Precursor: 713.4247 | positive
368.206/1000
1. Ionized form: [2M+Na]+
2. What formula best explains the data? C18H27N5O2
3. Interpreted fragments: 368.206 C18H27N5NaO2+
4. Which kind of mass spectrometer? Bruker timsTOF Pro 2
5. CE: 20 eV
6. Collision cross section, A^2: 292.1
